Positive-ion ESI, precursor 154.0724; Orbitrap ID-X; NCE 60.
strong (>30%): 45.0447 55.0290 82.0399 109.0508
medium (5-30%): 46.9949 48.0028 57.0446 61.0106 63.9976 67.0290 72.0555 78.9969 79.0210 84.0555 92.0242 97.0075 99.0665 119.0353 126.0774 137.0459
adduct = [M+H]+
candidate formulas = C5H7N5O (+0.4 ppm)
formula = C5H7N5O
fragments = 126.0774 C4H8N5+; 119.0353 C5H3N4+; 109.0508 C4H5N4+
smiles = Nc1ncnc(N)c1NC=O
name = FAPy-adenine
